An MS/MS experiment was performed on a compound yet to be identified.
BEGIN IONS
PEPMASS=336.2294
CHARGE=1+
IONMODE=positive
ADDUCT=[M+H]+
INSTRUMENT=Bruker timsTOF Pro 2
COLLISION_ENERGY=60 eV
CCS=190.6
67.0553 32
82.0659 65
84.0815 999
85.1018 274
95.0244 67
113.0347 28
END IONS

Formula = C18H29N3O3
Groups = ester; amide; piperidine; pyrazole
Smiles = CCOC(=O)c1cnn(C2CCN(C(=O)C(C)C(C)(C)C)CC2)c1
Name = ethyl 1-[1-(2,3,3-trimethylbutanoyl)piperidin-4-yl]-1H-pyrazole-4-carboxylate
